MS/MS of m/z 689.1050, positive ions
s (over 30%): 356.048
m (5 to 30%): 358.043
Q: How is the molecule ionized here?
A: [2M+Na]+
Q: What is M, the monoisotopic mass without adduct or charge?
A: 333.0583
Q: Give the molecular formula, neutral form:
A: C15H12FN3O3S
Q: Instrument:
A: Bruker timsTOF Pro 2
Q: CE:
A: 20/40/60 eV combined
Q: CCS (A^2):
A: 259.7
